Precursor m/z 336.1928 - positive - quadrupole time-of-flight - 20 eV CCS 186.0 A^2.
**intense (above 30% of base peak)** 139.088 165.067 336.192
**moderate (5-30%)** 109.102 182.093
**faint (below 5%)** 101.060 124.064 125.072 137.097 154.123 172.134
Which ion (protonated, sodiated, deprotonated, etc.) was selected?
[M+H]+
State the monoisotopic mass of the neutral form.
335.1845
Ion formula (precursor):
C17H26N3O4+
Which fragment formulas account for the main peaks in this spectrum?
182.093 C8H12N3O2+; 172.134 C9H18NO2+; 165.067 C8H9N2O2+; 139.088 C7H11N2O+; 109.102 C8H13+
What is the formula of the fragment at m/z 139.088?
C7H11N2O+
Anyone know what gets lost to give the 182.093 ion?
C9H14O2
Provide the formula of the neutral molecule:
C17H25N3O4
How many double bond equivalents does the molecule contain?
7
Detected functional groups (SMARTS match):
carboxylic acid; methoxy; urea; pyridine
Candidate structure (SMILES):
COc1ncc(C)cc1NC(=O)NC(C)C1CC(C(=O)O)C1(C)C
